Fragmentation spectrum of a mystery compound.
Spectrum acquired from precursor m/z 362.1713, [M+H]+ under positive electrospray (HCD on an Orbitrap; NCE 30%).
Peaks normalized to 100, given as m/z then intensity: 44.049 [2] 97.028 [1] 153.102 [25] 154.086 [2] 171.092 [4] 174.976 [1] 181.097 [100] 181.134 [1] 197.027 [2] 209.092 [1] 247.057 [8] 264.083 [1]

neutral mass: 361.1638
formula: C18H23N3O5
rdbe: 9
groups: amide, imide, methoxy, urea, benzene ring
smiles: COc1ccc(NC(=O)C(C)N2C(=O)NC3(CCCC3)C2=O)cc1OC
